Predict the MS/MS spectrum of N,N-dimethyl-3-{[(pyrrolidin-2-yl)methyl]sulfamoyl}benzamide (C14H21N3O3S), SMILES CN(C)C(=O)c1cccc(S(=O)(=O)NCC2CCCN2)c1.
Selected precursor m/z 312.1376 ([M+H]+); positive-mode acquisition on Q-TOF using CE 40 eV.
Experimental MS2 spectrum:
major (above 30% of base peak): [84.081 [C5H10N+]]
moderate (5-30%): [68.050 [C4H6N+]; 70.065 [C4H8N+]; 80.050 [C5H6N+]; 82.065 [C5H8N+]; 98.084 [C5H10N2+]; 105.034 [C7H5O+]; 120.081 [C8H10N+]; 148.076 [C9H10NO+]; 153.001 [C7H5O2S+]; 168.997 [C7H5O3S+]; 267.080 [C12H15N2O3S+]]
